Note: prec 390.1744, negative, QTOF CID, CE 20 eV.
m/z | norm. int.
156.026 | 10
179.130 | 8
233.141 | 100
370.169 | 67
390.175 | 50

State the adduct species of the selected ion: [M-H]-
Calc. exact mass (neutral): 391.1820
Possible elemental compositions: C19H23F2N5O2 (-0.8 ppm), C14H29F3N3O4P (-7.9 ppm), C15H27FN5O4P (+8.2 ppm); 77 CHNOPSFCl formulas within 10 ppm
State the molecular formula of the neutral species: C19H23F2N5O2
Suggested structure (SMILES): CCc1nc(C2CCN(C(=O)CCNC(=O)c3ccc(F)cc3F)CC2)n[nH]1
Annotated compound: N-{3-[4-(5-ethyl-1H-1,2,4-triazol-3-yl)piperidin-1-yl]-3-oxopropyl}-2,4-difluorobenzamide
